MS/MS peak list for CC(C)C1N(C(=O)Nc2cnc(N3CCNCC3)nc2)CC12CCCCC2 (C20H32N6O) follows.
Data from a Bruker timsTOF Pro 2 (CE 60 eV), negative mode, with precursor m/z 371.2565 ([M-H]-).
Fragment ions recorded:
178.110 (100, C8H12N5-), 134.059 (79, C8H8NO-), 108.045 (38, C6H6NO-), 121.051 (16, C5H5N4-), 107.049 (8, C7H7O-), 204.090 (8, C9H10N5O-), 149.046 (8, C6H5N4O-), 133.051 (7, C6H5N4-), 149.071 (3), 159.031 (3, C7H3N4O-), 161.046 (2, C7H5N4O-)
